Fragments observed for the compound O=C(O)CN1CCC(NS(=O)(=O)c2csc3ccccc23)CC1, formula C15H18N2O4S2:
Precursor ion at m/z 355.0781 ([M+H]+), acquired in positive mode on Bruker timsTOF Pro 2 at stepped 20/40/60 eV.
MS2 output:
| m/z | rel. int. | ion |
|---|---|---|
| 355.0783 | 100 | C15H19N2O4S2+ |
| 142.0871 | 88 | C7H12NO2+ |
| 96.0814 | 22 | C6H10N+ |
| 88.0396 | 21 | C3H6NO2+ |
| 149.0063 | 10 |  |
| 114.0921 | 10 | C6H12NO+ |
| 133.0115 | 9 | C8H5S+ |
| 114.0554 | 8 | C5H8NO2+ |
